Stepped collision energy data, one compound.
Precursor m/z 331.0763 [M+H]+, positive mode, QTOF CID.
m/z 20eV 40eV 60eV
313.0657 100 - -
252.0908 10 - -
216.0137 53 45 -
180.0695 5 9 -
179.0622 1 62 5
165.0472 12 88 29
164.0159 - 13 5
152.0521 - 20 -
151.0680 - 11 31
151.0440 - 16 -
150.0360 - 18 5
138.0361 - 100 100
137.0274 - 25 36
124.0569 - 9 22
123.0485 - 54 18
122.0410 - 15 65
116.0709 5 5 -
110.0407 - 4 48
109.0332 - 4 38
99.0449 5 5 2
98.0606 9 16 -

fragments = 313.0657 C13H14FN2O4S+; 252.0908 C12H13FN2O3+; 216.0137 C8H7FNO3S+; 179.0622 C9H8FN2O+; 164.0159 C8H6NOS+; 151.0680 C8H8FN2+; 150.0360 C8H5FNO+; 124.0569 C7H7FN+
formula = C13H15FN2O5S
smiles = CS(=O)(=O)Nc1ccc(F)cc1C(=O)NC1CC(C(=O)O)C1
name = (1s,3s)-3-(5-fluoro-2-methanesulfonamidobenzamido)cyclobutane-1-carboxylic acid
